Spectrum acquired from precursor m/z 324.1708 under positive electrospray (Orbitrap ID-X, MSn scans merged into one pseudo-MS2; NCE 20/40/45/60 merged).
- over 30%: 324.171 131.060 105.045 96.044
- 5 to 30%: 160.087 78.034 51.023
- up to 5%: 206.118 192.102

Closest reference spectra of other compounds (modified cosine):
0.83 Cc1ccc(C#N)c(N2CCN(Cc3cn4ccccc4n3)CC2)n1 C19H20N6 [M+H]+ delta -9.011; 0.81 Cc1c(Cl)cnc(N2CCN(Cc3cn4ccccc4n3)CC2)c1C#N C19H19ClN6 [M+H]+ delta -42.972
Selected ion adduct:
[M+H]+
So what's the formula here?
C19H21N3O2
Assign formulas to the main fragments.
192.102 C11H14NO2+, 160.087 C9H10N3+, 131.060 C8H7N2+, 51.023 C4H3+
Structure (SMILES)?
COc1cc2c(cc1OC)CN(Cc1cn3ccccc3n1)CC2
